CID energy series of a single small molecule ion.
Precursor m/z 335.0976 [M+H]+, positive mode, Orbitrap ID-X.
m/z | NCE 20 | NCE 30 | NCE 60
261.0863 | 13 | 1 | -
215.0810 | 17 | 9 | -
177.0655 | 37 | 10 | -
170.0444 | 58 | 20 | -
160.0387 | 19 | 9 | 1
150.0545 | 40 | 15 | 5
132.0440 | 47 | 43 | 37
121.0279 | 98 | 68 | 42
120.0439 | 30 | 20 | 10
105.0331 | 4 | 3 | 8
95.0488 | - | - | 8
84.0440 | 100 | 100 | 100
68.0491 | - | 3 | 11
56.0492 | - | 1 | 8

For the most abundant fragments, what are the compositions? 170.0444 C7H8NO4+; 84.0440 C4H6NO+; 68.0491 C4H6N+. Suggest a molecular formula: C14H14N4O6. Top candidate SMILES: n1(CC(=O)NC(CCC(=O)O)C(=O)O)nnc2ccccc2c1=O.
